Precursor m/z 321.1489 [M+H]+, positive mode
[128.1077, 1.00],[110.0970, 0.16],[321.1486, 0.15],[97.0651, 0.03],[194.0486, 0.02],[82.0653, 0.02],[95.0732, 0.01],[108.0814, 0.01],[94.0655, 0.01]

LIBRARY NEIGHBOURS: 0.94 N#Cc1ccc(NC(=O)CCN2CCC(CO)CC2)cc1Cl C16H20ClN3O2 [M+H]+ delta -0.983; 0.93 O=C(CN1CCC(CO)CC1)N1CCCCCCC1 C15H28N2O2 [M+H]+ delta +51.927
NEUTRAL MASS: 320.1404
FORMULA: C16H21ClN4O
FRAGMENTS: 128.1077 C7H14NO+, 110.0970 C7H12N+
SMILES: Cn1c(CN2CCCC(O)CC2)nnc1-c1ccc(Cl)cc1
INSTRUMENT: Bruker timsTOF Pro 2
COLLISION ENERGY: 20/40/60 eV combined
CCS: 179.2
